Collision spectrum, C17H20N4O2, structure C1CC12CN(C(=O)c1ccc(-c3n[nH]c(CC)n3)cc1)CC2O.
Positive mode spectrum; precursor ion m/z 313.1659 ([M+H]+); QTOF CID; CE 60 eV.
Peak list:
Abundant [>30%] at m/z 90.0342, 117.0452, 172.0875.
Less abundant [5-30%] at m/z 115.0547, 116.0492, 118.0538, 129.0576, 143.0734, 144.0559, 145.0766, 155.0609, 157.0638, 200.0822.
Low abundance [<5%] at m/z 77.0385, 91.0544, 92.0496, 102.0341, 103.0416, 104.0494.
Collision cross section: 182.4
